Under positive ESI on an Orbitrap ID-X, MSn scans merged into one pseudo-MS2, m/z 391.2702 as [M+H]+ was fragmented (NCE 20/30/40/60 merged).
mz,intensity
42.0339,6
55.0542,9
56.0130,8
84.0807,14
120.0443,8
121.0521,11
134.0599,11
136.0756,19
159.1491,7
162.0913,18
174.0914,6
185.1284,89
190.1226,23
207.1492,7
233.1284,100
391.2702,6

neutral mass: 390.2631
precursor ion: C21H35N4O3+
fragments: 233.1284 C13H17N2O2+; 190.1226 C12H16NO+; 185.1284 C9H17N2O2+; 162.0913 C10H12NO+; 136.0756 C8H10NO+
diagnostic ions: 84.0807 = tetrahydropyridinium (piperidine type)
formula: C21H34N4O3
rdbe: 7
groups: methoxy; tertiary amine; aniline nitrogen; urea; benzene ring; piperidine; morpholine
smiles: COc1ccccc1N1CCC(NC(=O)NCCN2CCOC(C)(C)C2)CC1
